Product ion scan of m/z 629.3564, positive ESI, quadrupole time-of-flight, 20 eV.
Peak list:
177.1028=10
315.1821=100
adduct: [2M+H]+
formula: C17H22N4O2
smiles: C(=O)(c1ncc(C)cc1C)N1CCOCC1c1c(C)n[nH]c1C
